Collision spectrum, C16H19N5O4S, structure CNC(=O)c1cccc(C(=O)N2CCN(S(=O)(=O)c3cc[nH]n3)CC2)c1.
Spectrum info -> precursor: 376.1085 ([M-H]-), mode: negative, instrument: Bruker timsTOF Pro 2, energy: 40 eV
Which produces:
65.0151	16.1 <C3HN2->
66.0230	5.2 <C3H2N2->
67.0308	8.8 <C3H3N2->
114.9965	2.2 <C3H3N2OS->
129.9841	78.1
130.9920	85.9 <C3H3N2O2S->
134.0615	3.6 <C8H8NO->
145.0071	3.1 <C4H5N2O2S->
146.0610	6.8 <C9H8NO->
172.0185	100.0 <C5H6N3O2S->
187.0503	2.6
188.0591	12.0
203.0825	19.8 <C11H11N2O2->
376.1095	28.3 <C16H18N5O4S->
CCS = 179.4
